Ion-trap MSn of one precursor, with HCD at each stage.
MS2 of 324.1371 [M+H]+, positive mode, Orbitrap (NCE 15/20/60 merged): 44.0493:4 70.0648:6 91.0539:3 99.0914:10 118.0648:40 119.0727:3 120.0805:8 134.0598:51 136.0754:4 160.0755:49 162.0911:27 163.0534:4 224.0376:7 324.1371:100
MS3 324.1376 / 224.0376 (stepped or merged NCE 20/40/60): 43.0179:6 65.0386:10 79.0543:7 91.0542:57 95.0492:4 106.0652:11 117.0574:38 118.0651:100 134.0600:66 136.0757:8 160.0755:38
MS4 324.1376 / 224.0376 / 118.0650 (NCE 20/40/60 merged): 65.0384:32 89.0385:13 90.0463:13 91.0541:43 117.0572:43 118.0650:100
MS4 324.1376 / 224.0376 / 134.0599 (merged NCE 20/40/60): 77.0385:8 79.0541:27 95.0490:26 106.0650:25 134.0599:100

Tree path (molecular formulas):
C15H22N3O3S+, minus C5H12N2 gives C10H10NO3S+, minus C2H2O3S gives C8H8N+
C15H22N3O3S+, minus C5H12N2 gives C10H10NO3S+, minus C2H2O2S gives C8H8NO+
1. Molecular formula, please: C15H21N3O3S
2. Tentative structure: CC(=O)N1CCc2cc(S(=O)(=O)N3CCCNCC3)ccc21
